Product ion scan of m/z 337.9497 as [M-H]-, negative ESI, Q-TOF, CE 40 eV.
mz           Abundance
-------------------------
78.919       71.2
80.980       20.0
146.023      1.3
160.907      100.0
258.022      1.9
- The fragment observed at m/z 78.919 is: Br-
- Which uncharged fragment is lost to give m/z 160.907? C9H7NO3
- So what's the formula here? C13H10BrNO3S
- Double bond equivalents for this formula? 9
- Groups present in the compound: amide; benzene ring; thiophene; aryl bromide
- Give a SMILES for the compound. O=C(Nc1ccc2c(c1)OCCO2)c1ccc(Br)s1
- Exam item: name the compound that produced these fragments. 5-bromo-N-(2,3-dihydro-1,4-benzodioxin-6-yl)thiophene-2-carboxamide
